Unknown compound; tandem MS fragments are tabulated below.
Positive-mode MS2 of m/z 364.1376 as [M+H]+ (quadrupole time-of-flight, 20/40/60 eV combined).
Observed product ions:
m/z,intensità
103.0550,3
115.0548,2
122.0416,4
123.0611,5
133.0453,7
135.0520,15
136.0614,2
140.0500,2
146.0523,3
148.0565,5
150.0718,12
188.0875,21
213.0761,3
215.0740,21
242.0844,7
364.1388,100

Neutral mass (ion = [M+H]+): 364.1376 - 1.0073 = 363.1303 Da.
Got 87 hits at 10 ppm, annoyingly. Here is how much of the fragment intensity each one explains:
C11H18FN7O6 +0.2 ppm, 100%
C17H16F3N5O -1.0 ppm, 100%
C20H15F2N5 +2.1 ppm, 97%
Result: C20H15F2N5 (+2.1 ppm, RDBE 15). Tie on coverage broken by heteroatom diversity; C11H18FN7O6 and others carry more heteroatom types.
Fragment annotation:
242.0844 C12H9FN5+, loss of C8H7F
215.0740 C11H8FN4+, loss of C9H8FN
150.0718 C9H9FN+, loss of C11H7FN4
135.0520 C5H5N5+, loss of C15H11F2
133.0453 C9H6F+, loss of C11H10FN5
Possible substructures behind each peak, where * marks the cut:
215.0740 *c1ccc2nnc(-c3ccccc3F)n2n1
150.0718 *N1CCc2c(F)cccc2C1
133.0453 *CCc1c(F)cccc1C*
The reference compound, Fc1ccccc1-c1nnc2ccc(N3CCc4c(F)cccc4C3)nn12, has the formula C20H15F2N5.
